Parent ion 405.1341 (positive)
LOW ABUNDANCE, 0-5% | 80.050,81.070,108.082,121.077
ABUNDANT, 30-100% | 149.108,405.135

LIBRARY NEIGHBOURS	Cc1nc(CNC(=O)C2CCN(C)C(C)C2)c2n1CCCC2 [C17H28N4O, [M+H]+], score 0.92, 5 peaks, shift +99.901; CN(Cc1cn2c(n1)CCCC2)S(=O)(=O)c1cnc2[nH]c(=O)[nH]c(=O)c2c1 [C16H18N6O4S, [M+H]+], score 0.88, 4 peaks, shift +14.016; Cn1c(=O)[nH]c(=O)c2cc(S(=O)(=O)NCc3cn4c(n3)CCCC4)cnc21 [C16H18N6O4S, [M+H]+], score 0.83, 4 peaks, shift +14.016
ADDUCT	[M+H]+
CANDIDATE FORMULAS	C17H20N6O4S (+0.4 ppm), C18H21FN6S2 (+3.7 ppm), C20H22FN2O4P (-8.2 ppm); 180 CHNOPSFCl formulas within 10 ppm
FORMULA	C17H20N6O4S
FRAGMENTS	149.108 C9H13N2+
RDBE	11
GROUPS	sulfonamide; pyridine; imidazole; pyrimidine
SMILES	Cc1nc(CNS(=O)(=O)c2cnc3c(c2)c(=O)[nH]c(=O)n3C)c2n1CCCC2
INSTRUMENT	Bruker timsTOF Pro 2
COLLISION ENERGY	20/40/60 eV combined
CCS	191.7
